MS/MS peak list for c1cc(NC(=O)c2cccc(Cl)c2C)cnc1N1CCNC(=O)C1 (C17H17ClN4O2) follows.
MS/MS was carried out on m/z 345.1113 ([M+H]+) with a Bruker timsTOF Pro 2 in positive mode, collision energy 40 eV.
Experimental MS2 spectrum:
> 30 %: 288.090 [C15H15ClN3O+] | 5–30 %: 286.075 [C15H13ClN3O+] / 262.075 [C13H13ClN3O+] / 153.011 [C8H6ClO+] / 274.075 [C14H13ClN3O+] / 135.080 / 162.067 [C8H8N3O+] / 137.072 / 317.117 [C16H18ClN4O+] | ≤ 5 %: 107.061 / 135.056 [C7H7N2O+] / 160.052 / 245.048 [C13H10ClN2O+] / 125.017 [C7H6Cl+]
